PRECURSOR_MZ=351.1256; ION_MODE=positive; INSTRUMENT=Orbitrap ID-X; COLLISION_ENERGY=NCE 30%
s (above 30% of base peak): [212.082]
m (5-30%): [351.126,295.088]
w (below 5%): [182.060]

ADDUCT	[M+H]+
CANDIDATE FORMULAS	C19H15FN4O2 (+1.2 ppm), C19H23FOS2 (+2.5 ppm), C11H19FN6O4S (+3.1 ppm), C9H22ClF2N6O2P (-4.3 ppm), C9H21F2N4O6P (+4.7 ppm); 48 CHNOPSFCl formulas within 5 ppm
FORMULA	C19H15FN4O2
FRAGMENTS	212.082 C12H10N3O+
SMILES	n1(CC(=O)Nc2ccccc2F)ccc2ccc(-c3nnc(C)o3)cc21
